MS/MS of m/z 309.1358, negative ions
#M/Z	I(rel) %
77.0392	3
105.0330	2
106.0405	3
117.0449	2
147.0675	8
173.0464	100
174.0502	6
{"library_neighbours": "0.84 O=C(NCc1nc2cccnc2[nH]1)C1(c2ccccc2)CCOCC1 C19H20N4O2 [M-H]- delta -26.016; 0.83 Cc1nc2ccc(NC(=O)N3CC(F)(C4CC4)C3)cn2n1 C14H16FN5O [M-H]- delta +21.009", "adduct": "[M-H]-", "formula": "C17H18N4O2", "fragments": "173.0464 C8H5N4O-; 147.0675 C7H7N4-; 77.0392 C6H5-", "groups": "amide; benzene ring; pyridine; pyrazole", "smiles": "CCOC(C(=O)Nc1cnc2n[nH]c(C)c2c1)c1ccccc1", "name": "2-ethoxy-N-{3-methyl-1H-pyrazolo[3,4-b]pyridin-5-yl}-2-phenylacetamide", "instrument": "Bruker timsTOF Pro 2", "collision_energy": "40 eV", "ccs": "181.9"}
